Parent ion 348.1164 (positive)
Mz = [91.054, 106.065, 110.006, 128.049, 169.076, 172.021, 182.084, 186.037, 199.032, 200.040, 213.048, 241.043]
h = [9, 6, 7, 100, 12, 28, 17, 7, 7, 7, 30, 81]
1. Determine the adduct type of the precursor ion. [M+H]+
2. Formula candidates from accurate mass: C20H17N3OS (-0.3 ppm), C12H21N5O3S2 (+1.6 ppm), C21H18NO2P (+4.6 ppm); 39 CHNOPSFCl formulas within 5 ppm
3. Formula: C20H17N3OS
4. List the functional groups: amide, benzene ring, thiophene, pyrazole
5. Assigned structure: Cc1ccccc1NC(=O)c1cc2c(C)nn(-c3ccccc3)c2s1
6. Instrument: Orbitrap ID-X
7. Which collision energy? 60% (normalized)
